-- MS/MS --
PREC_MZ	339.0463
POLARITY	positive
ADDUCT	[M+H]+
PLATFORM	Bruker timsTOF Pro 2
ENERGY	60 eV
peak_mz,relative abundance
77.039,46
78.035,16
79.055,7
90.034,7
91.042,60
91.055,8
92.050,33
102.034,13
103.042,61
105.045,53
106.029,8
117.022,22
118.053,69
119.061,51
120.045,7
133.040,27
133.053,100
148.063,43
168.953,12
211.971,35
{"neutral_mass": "338.0378", "precursor_ion": "C13H16BrN4O2+", "fragments": "133.053 C6H5N4+, 91.055 C7H7+, 77.039 C6H5+", "diagnostic_ions": "77.039 = phenyl", "formula": "C13H15BrN4O2", "rdbe": "8", "groups": "alcohol; methoxy; benzene ring; aryl bromide", "smiles": "COc1ccc(Br)c(-c2nnn(CC3(O)CCC3)n2)c1"}
